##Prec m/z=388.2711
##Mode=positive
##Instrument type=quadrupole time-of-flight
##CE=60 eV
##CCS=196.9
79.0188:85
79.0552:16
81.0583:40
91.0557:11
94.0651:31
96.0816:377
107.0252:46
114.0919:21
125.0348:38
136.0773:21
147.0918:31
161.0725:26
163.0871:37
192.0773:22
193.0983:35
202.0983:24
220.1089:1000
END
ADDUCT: [M+H]+
NEUTRAL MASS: 387.2634
FRAGMENTS: 220.1089 C11H14N3O2+, 107.0252 C5H3N2O+, 96.0816 C6H10N+, 81.0583 C5H7N+, 79.0188 C5H3O+
FORMULA: C21H33N5O2
RDBE: 8
SMILES: O=C(c1cc2n(n1)CC1(CCNCC1)OC2)N1CCC(C2CCCNC2)CC1
NAME: 2'-{[3,4'-bipiperidine]-1'-carbonyl}-4',7'-dihydrospiro[piperidine-4,6'-pyrazolo[3,2-c][1,4]oxazine]
